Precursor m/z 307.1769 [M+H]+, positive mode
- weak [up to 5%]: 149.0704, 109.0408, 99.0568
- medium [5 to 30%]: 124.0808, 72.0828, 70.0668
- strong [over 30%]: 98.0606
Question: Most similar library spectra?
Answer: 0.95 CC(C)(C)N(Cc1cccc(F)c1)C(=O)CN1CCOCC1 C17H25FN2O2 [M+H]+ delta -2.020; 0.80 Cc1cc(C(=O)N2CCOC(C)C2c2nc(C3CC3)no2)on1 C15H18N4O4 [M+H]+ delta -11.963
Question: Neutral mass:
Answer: 306.1692
Question: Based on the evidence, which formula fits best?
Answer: C15H22N4O3
Question: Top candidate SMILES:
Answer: CC(C)C(NC(=O)C1CCCC(=O)N1)c1nc(C2CC2)no1
Question: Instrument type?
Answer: Bruker timsTOF Pro 2
Question: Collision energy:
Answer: 60 eV
Question: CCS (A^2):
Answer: 180.1
